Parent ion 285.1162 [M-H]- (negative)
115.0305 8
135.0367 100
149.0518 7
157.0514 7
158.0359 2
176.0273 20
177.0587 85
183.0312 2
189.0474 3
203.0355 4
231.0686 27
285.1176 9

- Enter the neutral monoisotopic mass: 286.1230
- Which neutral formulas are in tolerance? C9H23ClN4O2S (+1.6 ppm), C15H15FN4O (+1.7 ppm), C12H16F2N4O2 (-2.3 ppm); 30 CHNOPSFCl formulas within 10 ppm
- Candidate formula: C15H15FN4O
- Label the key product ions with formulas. 231.0686 C11H8FN4O-; 177.0587 C8H6FN4-; 157.0514 C8H5N4-
- Which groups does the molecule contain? amide; benzene ring; aryl fluoride
- What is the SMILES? O=C(Nc1ccc(-n2cncn2)c(F)c1)C1CC=CCC1
- Instrument: Bruker timsTOF Pro 2
- Collision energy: 40 eV
- Collision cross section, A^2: 168.9
